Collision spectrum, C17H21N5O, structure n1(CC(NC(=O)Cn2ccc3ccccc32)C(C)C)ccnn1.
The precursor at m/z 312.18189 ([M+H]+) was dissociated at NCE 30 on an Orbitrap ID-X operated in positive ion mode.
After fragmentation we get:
130.06474 70
135.08026 3
157.07568 5
243.14920 100
